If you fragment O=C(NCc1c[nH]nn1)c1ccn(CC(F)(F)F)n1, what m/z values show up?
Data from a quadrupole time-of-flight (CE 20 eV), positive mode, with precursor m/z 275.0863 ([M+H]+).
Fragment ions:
(177.027, 100) <C6H4F3N2O+>; (230.054, 50); (194.054, 26) <C6H7F3N3O+>; (275.087, 22) <C9H10F3N6O+>; (176.043, 9) <C6H5F3N3+>; (229.070, 8); (218.055, 5); (202.059, 4); (72.045, 4); (247.081, 4);
(257.076, 2) <C9H8F3N6+>; (217.070, 2)
CCS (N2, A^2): 160.5
